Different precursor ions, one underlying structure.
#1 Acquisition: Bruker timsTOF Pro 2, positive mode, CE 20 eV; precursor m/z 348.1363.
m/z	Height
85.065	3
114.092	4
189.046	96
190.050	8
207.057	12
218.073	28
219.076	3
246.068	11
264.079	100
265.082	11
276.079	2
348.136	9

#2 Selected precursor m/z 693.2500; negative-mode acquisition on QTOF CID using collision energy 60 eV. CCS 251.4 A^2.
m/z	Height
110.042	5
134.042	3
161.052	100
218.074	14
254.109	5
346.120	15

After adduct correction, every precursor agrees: 347.1290 from 348.1363 as [M+H]+; 347.1286 from 693.2500 as [2M-H]-.
{"formula": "C17H18FN3O4", "fragments": "from the [M+H]+ precursor, 264.079 C12H11FN3O3+, 246.068 C12H9FN3O2+, 218.073 C11H9FN3O+, 189.046 C10H6FN2O+, 114.092 C6H12NO+", "smiles": "O=C(O)CN(C(=O)c1ccn(-c2cccc(F)c2)n1)C1CCOCC1"}
